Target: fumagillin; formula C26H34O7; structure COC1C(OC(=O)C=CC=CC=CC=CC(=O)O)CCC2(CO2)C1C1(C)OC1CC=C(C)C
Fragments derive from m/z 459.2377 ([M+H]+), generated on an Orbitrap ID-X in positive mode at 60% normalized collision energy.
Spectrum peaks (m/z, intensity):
strong (>30%): 79.0540 [C6H7+] 91.0541 [C7H7+] 103.0541 [C8H7+] 105.0698 [C8H9+] 131.0491 [C9H7O+]
medium (5-30%): 43.0179 [C2H3O+] 55.0541 [C4H7+] 69.0697 [C5H9+] 81.0697 [C6H9+] 93.0699 [C7H9+] 95.0490 [C6H7O+] 107.0855 [C8H11+] 117.0698 [C9H9+] 119.0855 [C9H11+] 121.0649 [C8H9O+] 123.0805 [C8H11O+] 129.0701 [C10H9+] 131.0856 [C10H11+] 145.1012 [C11H13+] 149.0965 [C10H13O+]
